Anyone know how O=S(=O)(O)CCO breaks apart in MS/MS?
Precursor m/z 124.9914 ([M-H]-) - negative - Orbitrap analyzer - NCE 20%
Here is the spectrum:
(79.9569,14) "O3S-"
(94.9804,25) "CH3O3S-"
(106.9804,6) "C2H3O3S-"
(124.9909,100) "C2H5O4S-"
